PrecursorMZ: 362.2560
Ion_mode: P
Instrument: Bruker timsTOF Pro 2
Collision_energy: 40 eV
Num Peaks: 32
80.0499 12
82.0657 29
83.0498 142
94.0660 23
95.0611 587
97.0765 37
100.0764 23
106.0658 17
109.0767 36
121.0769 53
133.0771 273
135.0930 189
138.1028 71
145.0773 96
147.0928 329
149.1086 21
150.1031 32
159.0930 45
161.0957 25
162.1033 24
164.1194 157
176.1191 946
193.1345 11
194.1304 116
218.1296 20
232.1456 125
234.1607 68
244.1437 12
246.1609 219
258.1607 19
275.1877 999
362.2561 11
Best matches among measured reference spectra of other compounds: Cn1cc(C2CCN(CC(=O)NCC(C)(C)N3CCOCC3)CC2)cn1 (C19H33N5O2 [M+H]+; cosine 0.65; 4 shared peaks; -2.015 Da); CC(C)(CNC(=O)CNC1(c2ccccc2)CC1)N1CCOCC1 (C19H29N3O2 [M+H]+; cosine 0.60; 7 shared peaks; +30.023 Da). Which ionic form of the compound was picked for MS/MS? [M+H]+. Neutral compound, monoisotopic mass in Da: 361.2478. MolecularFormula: C19H31N5O2. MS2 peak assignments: 275.1877 C15H23N4O+, 176.1191 C10H14N3+, 147.0928 C9H11N2+, 133.0771 C8H9N2+, 95.0611 C5H7N2+. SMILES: CN(C)C(=O)CCN1CC(CNC(=O)C2(C)CC2)C(c2cncn2C)C1.
